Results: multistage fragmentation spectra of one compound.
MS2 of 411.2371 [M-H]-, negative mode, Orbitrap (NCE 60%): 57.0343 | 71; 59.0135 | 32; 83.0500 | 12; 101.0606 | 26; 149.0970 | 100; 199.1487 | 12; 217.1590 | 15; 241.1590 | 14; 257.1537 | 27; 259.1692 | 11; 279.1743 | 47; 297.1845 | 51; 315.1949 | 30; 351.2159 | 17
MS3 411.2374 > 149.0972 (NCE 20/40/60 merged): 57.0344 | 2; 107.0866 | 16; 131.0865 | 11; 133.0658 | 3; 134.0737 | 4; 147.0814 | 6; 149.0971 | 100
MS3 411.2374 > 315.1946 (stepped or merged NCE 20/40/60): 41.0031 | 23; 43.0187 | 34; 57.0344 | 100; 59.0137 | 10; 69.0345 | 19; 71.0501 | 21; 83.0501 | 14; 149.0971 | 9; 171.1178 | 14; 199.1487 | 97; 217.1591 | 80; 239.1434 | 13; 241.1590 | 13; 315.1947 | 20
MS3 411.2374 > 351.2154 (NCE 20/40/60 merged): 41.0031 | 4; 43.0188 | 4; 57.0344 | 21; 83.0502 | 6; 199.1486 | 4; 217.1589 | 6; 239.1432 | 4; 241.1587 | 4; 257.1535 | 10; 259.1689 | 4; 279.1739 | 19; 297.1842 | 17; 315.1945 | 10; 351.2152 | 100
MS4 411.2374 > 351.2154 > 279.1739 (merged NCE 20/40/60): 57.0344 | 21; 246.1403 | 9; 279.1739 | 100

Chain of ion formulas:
C22H35O7- -(C12H22O6)-> C10H13O-
C22H35O7- -(C2H8O4)-> C20H27O3-
C22H35O7- -(C2H4O2)-> C20H31O5-
FORMULA: C22H36O7
SMILES: CC(=O)OC1C2CCC3C(C)(O)C4CC(O)C(C)(C)C4(O)C(O)CC13CC2(C)O
NAME: Grayanotoxin i
